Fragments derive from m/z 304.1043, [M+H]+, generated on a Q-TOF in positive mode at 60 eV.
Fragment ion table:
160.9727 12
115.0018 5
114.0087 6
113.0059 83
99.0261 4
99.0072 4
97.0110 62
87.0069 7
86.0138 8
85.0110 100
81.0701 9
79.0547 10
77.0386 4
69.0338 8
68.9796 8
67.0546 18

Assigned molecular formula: C13H21NO3S2
Top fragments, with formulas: 160.9727 C5H5O2S2+; 97.0110 C5H5S+; 85.0110 C4H5S+; 79.0547 C6H7+; 67.0546 C5H7+
Structure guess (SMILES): Cc1ccc(S(=O)(=O)NCC2(CO)CCCCC2)s1
